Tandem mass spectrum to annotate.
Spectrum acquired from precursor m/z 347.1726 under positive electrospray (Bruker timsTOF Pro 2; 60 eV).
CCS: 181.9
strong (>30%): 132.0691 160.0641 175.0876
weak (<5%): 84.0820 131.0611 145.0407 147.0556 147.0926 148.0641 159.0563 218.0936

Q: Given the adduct [M+H]+, what is the neutral mass? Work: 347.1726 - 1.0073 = 346.1653 Da.
Searched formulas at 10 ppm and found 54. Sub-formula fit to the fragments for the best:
C17H22N4O4 +3.5 ppm, 97%
C15H19FN8O -3.6 ppm, 97%
C11H23N8O3P +6.5 ppm, 96%
Parsimony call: C17H22N4O4 (+3.5 ppm, RDBE 9) beats C15H19FN8O, which covers the fragments equally but needs more heteroatom kinds.
Working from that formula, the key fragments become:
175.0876 C10H11N2O+, loss of C7H12N2O3
160.0641 C9H8N2O+, loss of C8H15N2O3
132.0691 C8H8N2+, loss of C9H15N2O4
84.0820 C5H10N+, loss of C12H13N3O4; tetrahydropyridinium (piperidine type)
Fragment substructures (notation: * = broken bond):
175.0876 *Cc1nc2cc(OC)ccc2n1C
160.0641 *c1nc2cc(OC)ccc2n1C
132.0691 *c1ccc2c(c1)nc(*)n2C
84.0820 *C1CCCN(*)C1
Structure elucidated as O=C(NCc1nc2cc(OC)ccc2n1C)N1CCCC(C(=O)O)C1; its formula is C17H22N4O4.
Positional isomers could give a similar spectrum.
